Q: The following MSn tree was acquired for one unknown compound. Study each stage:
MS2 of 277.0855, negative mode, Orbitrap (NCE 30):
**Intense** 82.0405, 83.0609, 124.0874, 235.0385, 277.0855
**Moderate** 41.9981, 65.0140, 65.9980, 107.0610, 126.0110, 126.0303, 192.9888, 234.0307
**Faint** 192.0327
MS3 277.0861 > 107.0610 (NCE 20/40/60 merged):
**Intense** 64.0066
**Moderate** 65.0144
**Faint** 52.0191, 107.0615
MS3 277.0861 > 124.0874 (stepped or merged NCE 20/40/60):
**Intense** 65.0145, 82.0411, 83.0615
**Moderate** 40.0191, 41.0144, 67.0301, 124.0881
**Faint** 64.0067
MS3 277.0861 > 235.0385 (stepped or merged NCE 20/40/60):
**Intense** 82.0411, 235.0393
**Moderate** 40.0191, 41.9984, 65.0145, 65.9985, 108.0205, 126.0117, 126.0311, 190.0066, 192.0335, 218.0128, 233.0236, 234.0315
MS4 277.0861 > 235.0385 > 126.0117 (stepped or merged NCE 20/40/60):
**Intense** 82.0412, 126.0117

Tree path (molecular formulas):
C13H14ClN4O- -(C7H7ClN2O)-> C6H7N2-
C13H14ClN4O- -(C7H4ClNO)-> C6H10N3-
C13H14ClN4O- -(C3H6)-> C10H8ClN4O- -(C4H3N3O)-> C6H5ClN-
Adduct	[M-H]-
Formula	C13H15ClN4O
Smiles	CC(C)n1ncc(C(=O)Nc2ccc(Cl)cc2)c1N
